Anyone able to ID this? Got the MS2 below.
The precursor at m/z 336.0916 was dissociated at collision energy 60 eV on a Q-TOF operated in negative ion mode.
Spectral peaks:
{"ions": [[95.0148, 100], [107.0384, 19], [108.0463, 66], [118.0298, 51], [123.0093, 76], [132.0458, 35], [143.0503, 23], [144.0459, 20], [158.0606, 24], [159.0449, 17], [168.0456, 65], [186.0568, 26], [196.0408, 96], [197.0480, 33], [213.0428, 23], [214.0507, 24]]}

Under [M-H]-, neutral M equals 336.0916 + 1.0073 = 337.0989 Da.
Accurate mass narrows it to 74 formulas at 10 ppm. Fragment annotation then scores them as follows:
C14H13F2N5O3 +0.7 ppm, 100%
C15H17FN3O3P -0.8 ppm, 100%
C16H19NO5S +1.4 ppm, 100%
Tie-break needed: C16H19NO5S = C14H13F2N5O3 on fragment coverage. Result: C16H19NO5S (+1.4 ppm, RDBE 8).
Product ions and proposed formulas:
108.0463 C6H6NO-, loss of C10H12O4S
107.0384 C6H5NO-, loss of C10H13O4S
Here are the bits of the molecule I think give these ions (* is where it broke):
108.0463 *Nc1cccc(O)c1
107.0384 *Nc1cccc(O)c1
Result: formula C16H19NO5S, SMILES c1cc(OCC)cc(S(=O)(=O)Nc2cccc(O)c2)c1OCC
